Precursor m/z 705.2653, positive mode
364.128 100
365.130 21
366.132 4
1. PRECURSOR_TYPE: [2M+Na]+
2. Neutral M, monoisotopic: 341.1376
3. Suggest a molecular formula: C18H19N3O4
4. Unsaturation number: 11
5. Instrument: Bruker timsTOF Pro 2
6. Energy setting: 40 eV
7. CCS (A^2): 253.7
